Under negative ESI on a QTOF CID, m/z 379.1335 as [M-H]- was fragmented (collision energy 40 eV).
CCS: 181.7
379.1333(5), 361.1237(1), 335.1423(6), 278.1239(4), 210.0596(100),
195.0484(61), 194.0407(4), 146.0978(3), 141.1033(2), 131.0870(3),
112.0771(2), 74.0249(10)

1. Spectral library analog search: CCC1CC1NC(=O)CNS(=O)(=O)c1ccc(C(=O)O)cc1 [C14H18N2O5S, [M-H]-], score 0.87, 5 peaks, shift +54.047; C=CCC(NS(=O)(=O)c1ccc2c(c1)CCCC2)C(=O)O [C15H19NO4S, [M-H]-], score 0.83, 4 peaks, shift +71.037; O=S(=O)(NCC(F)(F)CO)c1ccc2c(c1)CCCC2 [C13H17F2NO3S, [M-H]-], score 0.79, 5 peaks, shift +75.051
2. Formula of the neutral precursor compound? C18H24N2O5S
3. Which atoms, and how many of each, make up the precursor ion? C18H23N2O5S-
4. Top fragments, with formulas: 210.0596 C10H12NO2S-; 195.0484 C10H11O2S-; 74.0249 C2H4NO2-
5. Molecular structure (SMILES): O=C(O)CNC(=O)C1CCN(S(=O)(=O)c2ccc3c(c2)CCCC3)CC1
